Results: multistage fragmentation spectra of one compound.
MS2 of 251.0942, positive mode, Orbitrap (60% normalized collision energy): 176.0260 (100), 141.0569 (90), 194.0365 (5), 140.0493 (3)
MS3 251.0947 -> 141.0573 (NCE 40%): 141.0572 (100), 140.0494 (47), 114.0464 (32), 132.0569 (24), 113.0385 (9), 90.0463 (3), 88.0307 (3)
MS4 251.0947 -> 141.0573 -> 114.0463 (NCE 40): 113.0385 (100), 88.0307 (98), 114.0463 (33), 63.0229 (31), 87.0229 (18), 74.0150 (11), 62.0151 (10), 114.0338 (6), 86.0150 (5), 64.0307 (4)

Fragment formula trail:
C13H16ClN2O+ -(C3H9ClNO)-> C10H7N+ -(CHN)-> C9H6+
1. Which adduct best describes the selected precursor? [M+H]+
2. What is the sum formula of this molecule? C13H15ClN2O
3. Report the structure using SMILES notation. CC(O)CNCc1ccc(Cl)c2cccnc12
